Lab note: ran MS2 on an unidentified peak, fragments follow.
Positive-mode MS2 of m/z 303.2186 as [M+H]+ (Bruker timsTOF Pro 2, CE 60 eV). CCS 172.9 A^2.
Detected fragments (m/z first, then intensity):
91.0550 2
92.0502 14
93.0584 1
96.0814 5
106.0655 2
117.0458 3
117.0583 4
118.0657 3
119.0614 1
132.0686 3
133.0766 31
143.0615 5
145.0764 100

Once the [M+H]+ adduct is accounted for, M = 303.2186 - 1.0073 = 302.2113 Da.
Considering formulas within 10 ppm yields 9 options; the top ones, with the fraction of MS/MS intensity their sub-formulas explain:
C14H27FN4O2 -1.6 ppm, 5%
C17H26N4O +2.2 ppm, 100%
C15H31N2O2P -3.3 ppm, 5%
C10H23FN10 +7.3 ppm, 17%
Record: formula C17H26N4O; mass accuracy +2.2 ppm; RDBE 7; chosen by fragment support.
Consistent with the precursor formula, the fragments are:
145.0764 C9H9N2+, loss of C8H18N2O
143.0615 C9H7N2+, loss of C8H20N2O
133.0766 C8H9N2+, loss of C9H18N2O
96.0814 C6H10N+, loss of C11H17N3O
92.0502 C6H6N+, loss of C11H21N3O
Fragment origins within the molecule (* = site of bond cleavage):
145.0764 *Cc1cnc2c(C)cccn12
143.0615 *Cc1cnc2c(C)cccn12
133.0766 *c1cnc2c(C)cccn12
96.0814 *C1(*)CCN(C)CC1
The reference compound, Cc1cccn2c(CNC3(CCO)CCN(C)CC3)cnc12, has the formula C17H26N4O.
